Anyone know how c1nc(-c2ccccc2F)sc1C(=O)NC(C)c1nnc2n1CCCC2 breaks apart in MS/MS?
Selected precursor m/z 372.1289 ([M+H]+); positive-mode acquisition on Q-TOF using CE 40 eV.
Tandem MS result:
peaks <- data.frame(mzs = c(124.0873, 150.1030, 178.0125, 180.0280, 193.1090, 206.0076, 249.0492, 372.1280),
  intensities = c(76, 100, 35, 11, 17, 60, 19, 11),
  annotation = c("C6H10N3+", "C8H12N3+", "C9H5FNS+", "C9H7FNS+", "C9H13N4O+", "C10H5FNOS+", "C12H10FN2OS+", "C18H19FN5OS+"))
